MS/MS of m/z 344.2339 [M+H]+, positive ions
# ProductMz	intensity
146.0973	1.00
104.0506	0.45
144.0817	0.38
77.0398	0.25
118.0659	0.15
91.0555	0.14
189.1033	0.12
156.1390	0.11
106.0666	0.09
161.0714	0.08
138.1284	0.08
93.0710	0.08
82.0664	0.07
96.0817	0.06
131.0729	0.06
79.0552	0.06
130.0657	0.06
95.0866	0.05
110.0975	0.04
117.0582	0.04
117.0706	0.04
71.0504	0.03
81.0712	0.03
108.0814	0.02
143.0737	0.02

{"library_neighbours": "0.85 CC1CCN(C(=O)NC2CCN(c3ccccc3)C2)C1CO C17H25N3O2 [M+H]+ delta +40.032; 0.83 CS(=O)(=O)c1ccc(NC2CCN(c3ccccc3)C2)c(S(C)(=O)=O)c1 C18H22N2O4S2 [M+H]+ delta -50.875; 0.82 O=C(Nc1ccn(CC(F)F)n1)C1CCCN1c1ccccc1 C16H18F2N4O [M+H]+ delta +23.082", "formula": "C20H29N3O2", "fragments": "146.0973 C10H12N+, 144.0817 C10H10N+, 118.0659 C8H8N+, 104.0506 C7H6N+, 77.0398 C6H5+", "diagnostic_ions": "77.0398 = phenyl", "groups": "aniline nitrogen, urea, benzene ring, piperidine, pyrrolidine", "smiles": "C1(C2CCN(C(=O)NC3CCN(c4ccccc4)C3)CC2)CCCO1", "instrument": "Bruker timsTOF Pro 2", "collision_energy": "60 eV", "ccs": "191.0"}
